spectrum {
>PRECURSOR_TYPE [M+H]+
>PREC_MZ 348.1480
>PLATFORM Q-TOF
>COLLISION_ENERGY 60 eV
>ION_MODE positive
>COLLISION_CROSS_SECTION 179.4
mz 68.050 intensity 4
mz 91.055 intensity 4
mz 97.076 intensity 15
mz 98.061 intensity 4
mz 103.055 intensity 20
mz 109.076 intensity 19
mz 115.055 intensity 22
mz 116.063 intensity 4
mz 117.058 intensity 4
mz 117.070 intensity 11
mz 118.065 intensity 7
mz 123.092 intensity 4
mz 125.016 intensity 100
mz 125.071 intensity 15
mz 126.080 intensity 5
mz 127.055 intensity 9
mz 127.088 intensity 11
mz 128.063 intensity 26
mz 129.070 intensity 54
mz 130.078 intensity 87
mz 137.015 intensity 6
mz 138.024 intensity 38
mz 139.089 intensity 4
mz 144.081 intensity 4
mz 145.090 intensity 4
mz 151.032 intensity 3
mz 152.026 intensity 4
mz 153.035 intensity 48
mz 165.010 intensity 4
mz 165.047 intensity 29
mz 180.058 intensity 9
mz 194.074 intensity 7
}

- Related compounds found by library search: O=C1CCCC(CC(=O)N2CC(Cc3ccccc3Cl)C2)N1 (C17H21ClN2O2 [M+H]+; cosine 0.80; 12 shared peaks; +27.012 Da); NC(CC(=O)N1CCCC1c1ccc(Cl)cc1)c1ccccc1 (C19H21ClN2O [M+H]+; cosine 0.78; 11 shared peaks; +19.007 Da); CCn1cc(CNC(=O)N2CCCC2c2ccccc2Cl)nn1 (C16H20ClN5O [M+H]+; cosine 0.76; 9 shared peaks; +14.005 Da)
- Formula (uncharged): C18H22ClN3O2
- Assigned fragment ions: 153.035 C11H5O+; 138.024 C8H7Cl+; 130.078 C10H10+; 129.070 C10H9+; 125.016 C7H6Cl+
- Suggested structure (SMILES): Cc1nn(C)c(C)c1OCC(=O)N1CCC(c2ccc(Cl)cc2)C1
- What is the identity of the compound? 1-[3-(4-chlorophenyl)pyrrolidin-1-yl]-2-[(1,3,5-trimethyl-1H-pyrazol-4-yl)oxy]ethan-1-one
